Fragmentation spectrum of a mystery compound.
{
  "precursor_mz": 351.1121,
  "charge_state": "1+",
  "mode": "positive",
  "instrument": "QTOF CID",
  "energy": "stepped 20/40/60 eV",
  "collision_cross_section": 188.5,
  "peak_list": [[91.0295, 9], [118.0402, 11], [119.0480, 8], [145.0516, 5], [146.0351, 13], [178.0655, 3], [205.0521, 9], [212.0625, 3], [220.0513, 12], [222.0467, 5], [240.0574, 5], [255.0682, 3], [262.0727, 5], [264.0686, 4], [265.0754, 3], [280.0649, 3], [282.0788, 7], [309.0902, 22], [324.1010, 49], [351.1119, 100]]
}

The [M+H]+ assignment implies a neutral mass of 351.1121 - 1.0073 = 350.1048 Da.
Even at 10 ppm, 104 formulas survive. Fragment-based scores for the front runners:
C18H15ClN6 +0.4 ppm, 93%
C13H12F2N8O2 -0.9 ppm, 90%
C15H15F5N2O2 -1.6 ppm, 99%
C23H14N2O2 -2.0 ppm, 100%
C16H11FN8O +2.4 ppm, 100%
Tie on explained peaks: C16H11FN8O vs C23H14N2O2. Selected C16H11FN8O at +2.4 ppm, RDBE 15.
Going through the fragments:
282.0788 C14H9FN5O+, loss of C2H3N3
264.0686 C14H7FN5+, loss of C2H5N3O
262.0727 C14H8N5O+, loss of C2H4FN3
205.0521 C9H6FN4O+, loss of C7H6N4
91.0295 C5H3N2+, loss of C11H9FN6O
Annotation: N(C(=O)c1ccnc(-n2cncn2)c1)c1ccc(F)c(-c2nc[nH]n2)c1, C16H11FN8O
